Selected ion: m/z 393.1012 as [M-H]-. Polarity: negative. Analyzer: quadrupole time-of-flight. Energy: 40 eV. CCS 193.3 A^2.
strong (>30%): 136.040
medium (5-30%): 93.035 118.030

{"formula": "C22H19ClN2O3", "precursor_ion": "C22H18ClN2O3-", "smiles": "NC(=O)c1ccc(OCC(=O)NC(c2ccccc2)c2ccc(Cl)cc2)cc1"}
